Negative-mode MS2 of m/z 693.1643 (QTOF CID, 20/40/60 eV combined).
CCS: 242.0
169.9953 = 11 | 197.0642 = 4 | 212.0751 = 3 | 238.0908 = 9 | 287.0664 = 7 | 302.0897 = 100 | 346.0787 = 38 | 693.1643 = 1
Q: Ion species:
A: [2M-H]-
Q: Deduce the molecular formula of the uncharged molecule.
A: C14H21NO5S2
Q: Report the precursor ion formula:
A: C28H41N2O10S4-
Q: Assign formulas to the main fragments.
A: 346.0787 C14H20NO5S2-; 302.0897 C13H20NO3S2-; 238.0908 C12H16NO2S-; 197.0642 C10H13O2S-; 169.9953 C3H8NO3S2-
Q: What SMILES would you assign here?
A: C(=O)(O)Cc1c(C)cc(C)c(S(=O)(=O)NCCS(C)=O)c1C
Q: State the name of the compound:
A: 2-{3-[(2-methanesulfinylethyl)sulfamoyl]-2,4,6-trimethylphenyl}acetic acid
